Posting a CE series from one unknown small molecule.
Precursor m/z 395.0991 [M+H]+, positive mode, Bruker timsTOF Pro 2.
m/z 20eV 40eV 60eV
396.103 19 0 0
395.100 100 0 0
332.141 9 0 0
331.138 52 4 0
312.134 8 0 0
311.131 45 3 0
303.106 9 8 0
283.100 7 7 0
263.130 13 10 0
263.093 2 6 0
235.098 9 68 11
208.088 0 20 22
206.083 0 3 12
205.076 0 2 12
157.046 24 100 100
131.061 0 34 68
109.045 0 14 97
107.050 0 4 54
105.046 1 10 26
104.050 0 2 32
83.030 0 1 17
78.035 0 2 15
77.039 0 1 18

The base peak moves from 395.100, C17H17F2N4O3S+, at the lowest energy to 157.046, C8H7F2O+, at the highest.
Q: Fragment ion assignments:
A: 157.046 C8H7F2O+; 109.045 C7H6F+; 107.050 C7H7O+; 77.039 C6H5+
Q: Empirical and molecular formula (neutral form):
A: C17H16F2N4O3S
Q: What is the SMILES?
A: CCn1c(-c2ccccn2)nnc1S(=O)(=O)Cc1cccc(OC(F)F)c1
